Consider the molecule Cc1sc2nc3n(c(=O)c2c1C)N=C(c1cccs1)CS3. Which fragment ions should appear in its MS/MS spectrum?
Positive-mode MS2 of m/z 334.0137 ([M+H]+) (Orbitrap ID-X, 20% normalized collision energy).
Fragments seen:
strong (>30%): 275.031 334.014
medium (5-30%): 166.032 225.015
weak (<5%): 79.021
